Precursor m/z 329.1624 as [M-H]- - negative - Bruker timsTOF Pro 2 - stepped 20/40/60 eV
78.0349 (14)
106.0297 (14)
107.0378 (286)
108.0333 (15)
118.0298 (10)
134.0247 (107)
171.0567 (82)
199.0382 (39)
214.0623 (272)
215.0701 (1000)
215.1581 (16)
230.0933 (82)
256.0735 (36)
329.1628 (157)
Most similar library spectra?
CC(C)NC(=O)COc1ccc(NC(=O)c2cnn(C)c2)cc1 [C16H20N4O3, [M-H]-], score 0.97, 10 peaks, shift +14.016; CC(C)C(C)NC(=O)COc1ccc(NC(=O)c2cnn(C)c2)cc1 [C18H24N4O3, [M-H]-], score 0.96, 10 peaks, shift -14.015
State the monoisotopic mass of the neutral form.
330.1692
Possible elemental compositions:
C17H22N4O3 (+1.5 ppm), C17H30O2S2 (+2.9 ppm), C12H22F4N4O2 (+5.4 ppm), C16H26O7 (+5.5 ppm), C10H27FN6OS2 (+7.6 ppm); 39 CHNOPSFCl formulas within 10 ppm
Predicted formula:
C17H22N4O3
Fragment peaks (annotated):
230.0933 C12H12N3O2-, 214.0623 C11H8N3O2-, 134.0247 C7H4NO2-
Which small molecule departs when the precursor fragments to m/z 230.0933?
C5H9NO
Total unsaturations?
9
Predicted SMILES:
CC(C)CNC(=O)COc1ccc(NC(=O)c2cnn(C)c2)cc1
